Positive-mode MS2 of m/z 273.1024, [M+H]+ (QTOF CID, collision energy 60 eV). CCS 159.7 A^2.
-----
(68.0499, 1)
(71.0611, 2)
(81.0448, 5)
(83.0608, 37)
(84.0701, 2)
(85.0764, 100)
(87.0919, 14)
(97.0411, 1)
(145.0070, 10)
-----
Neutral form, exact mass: 272.0943
Neutral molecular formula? C10H16N4O3S
Formula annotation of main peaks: 87.0919 C4H11N2+; 85.0764 C4H9N2+; 83.0608 C4H7N2+
Detected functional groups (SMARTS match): amide; sulfonamide; piperazine; pyrazole
Structure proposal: CC(=O)N1CCN(S(=O)(=O)c2cn[nH]c2C)CC1
